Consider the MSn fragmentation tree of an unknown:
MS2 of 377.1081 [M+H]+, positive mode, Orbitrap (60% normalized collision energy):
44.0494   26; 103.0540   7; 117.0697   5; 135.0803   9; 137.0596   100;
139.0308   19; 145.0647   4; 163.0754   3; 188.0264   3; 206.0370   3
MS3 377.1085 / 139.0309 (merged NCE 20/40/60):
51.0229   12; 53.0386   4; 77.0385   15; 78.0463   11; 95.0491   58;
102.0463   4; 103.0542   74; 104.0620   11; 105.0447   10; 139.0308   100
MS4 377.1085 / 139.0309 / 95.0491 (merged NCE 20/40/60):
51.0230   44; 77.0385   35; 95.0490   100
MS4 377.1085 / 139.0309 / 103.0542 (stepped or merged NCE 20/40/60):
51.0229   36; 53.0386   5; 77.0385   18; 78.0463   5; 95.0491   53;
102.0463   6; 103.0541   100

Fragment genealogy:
C19H22ClN2O2S+, minus C11H14N2O2S gives C8H8Cl+, minus ClH gives C8H7+
FORMULA	C19H21ClN2O2S
CLASS	Organoheterocyclic compounds / Benzazepines
SMILES	Oc1cc2c(cc1O)CN(C(=S)NCCc1ccc(Cl)cc1)CCC2
NAME	TO0A0464
